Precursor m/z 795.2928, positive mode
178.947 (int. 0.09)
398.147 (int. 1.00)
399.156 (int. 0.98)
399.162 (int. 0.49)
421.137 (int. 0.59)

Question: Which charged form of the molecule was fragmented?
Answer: [2M+H]+
Question: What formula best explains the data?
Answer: C19H22F3N3OS
Question: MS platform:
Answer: Bruker timsTOF Pro 2
Question: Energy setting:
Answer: 20 eV
Question: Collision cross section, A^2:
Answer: 262.5
